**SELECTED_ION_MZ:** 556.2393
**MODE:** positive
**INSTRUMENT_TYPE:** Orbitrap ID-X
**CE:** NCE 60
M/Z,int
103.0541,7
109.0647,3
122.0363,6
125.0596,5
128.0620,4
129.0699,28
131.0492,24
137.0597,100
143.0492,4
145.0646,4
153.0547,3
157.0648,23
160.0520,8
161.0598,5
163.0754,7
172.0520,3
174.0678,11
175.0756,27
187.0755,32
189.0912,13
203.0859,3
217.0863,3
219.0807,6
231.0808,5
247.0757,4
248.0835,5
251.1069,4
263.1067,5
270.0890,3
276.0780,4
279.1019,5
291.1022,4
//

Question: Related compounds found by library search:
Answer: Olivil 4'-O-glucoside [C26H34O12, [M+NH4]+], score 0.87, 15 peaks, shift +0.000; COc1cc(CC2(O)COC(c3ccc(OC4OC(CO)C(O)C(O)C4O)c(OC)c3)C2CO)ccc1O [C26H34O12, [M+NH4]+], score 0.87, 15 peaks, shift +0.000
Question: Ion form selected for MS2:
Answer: [M+NH4]+
Question: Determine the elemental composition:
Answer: C26H34O12
Question: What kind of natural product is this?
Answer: Shikimates and Phenylpropanoids / Lignans
Question: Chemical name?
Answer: challenge-125
Question: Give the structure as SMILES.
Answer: O(c1ccc(C2OCC(C(O)c3ccc(O)c(OC)c3)C2CO)cc1OC)C1OC(CO)C(O)C(O)C1O
Question: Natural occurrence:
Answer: Saussurea laniceps
